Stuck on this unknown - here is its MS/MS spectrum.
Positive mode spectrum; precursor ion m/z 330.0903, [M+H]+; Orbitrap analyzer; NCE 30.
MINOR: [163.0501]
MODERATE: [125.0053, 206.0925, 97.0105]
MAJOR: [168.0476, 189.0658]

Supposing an [M+H]+ ion, M works out to 330.0903 - 1.0073 = 329.0830 Da.
My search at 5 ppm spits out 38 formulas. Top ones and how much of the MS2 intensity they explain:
C16H15N3O3S -1.2 ppm, 100%
C11H16ClN7OS +1.4 ppm, 100%
C10H16N7O2PS +2.0 ppm, 100%
C9H15N9OS2 -3.3 ppm, 100%
Candidates C16H15N3O3S and C9H15N9OS2 explain the spectrum equally; C16H15N3O3S is correct (-1.2 ppm, RDBE 11).
Subformula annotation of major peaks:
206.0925 C10H12N3O2+, loss of C6H4OS
189.0658 C10H9N2O2+, loss of C6H7NOS
168.0476 C8H10NOS+, loss of C8H6N2O2
163.0501 C8H7N2O2+, loss of C8H9NOS
125.0053 C6H5OS+, loss of C10H11N3O2
97.0105 C5H5S+, loss of C11H11N3O3
Structural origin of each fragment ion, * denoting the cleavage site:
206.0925 *NCCn1nc(-c2ccco2)ccc1=O
189.0658 *CCn1nc(-c2ccco2)ccc1=O
168.0476 *CCNC(=O)Cc1cccs1
163.0501 *n1nc(-c2ccco2)ccc1=O
The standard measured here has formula C16H15N3O3S and structure O=C(Cc1cccs1)NCCn1nc(-c2ccco2)ccc1=O.
Isomers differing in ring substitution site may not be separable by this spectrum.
